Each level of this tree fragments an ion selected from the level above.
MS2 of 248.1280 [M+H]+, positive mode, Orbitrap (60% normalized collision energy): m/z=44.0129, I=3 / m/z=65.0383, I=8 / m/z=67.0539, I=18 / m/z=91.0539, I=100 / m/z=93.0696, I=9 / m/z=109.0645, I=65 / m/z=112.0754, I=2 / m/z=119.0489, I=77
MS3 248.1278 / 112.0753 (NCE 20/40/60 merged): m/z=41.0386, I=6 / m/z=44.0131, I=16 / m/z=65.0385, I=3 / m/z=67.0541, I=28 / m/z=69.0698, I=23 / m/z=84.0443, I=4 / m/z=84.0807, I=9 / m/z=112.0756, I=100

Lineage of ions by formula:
C14H18NO3+, minus C8H8O2 gives C6H10NO+
1. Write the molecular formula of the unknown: C14H17NO3
2. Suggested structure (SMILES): Cc1cccc(C(=O)NC2CCC(C(=O)O)C2)c1
3. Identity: 3-(3-methylbenzamido)cyclopentane-1-carboxylic acid
